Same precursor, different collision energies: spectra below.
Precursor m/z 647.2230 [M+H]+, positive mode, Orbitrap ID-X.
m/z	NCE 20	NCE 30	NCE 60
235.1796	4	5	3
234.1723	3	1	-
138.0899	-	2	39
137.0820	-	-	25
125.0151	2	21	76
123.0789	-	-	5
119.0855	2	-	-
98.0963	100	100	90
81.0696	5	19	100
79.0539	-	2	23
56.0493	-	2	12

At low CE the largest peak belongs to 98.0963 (C6H12N+); by high CE, 81.0696 (C6H9+) is largest.
{"fragments": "138.0899 C6H10N4+; 137.0820 C6H9N4+; 125.0151 C7H6Cl+; 98.0963 C6H12N+; 81.0696 C6H9+; 79.0539 C6H7+; 56.0493 C3H6N+", "formula": "C30H39ClN6O4S2", "smiles": "CNc1nccc(CN(C2CCC(N)CC2)S(=O)(=O)c2ccc(S(=O)(=O)N(Cc3ccc(Cl)cc3)C3CCCC3)cc2)n1", "name": "Deltasonamide 2"}
